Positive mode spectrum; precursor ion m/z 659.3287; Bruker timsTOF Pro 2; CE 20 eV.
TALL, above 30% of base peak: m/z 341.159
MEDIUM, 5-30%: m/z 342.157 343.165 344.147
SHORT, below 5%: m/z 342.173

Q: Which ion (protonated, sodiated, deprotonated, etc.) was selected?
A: [2M+Na]+
Q: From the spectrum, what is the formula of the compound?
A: C16H22N4O3
Q: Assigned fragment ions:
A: 341.159 C16H22N4NaO3+
